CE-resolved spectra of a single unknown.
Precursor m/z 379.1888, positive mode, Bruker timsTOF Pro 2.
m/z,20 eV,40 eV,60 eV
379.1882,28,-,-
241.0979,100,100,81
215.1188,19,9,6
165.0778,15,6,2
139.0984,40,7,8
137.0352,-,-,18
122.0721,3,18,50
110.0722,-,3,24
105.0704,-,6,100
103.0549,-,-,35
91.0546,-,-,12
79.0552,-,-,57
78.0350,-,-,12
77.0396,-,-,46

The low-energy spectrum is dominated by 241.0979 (C14H13N2O2+), the high-energy spectrum by 105.0704 (C8H9+).
1. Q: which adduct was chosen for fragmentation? [M+H]+
2. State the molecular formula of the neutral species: C20H22N6O2
3. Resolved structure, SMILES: c1nnc(C2CCN(C(=O)Nc3ccc(Oc4cccc(C)c4C)nc3)C2)[nH]1
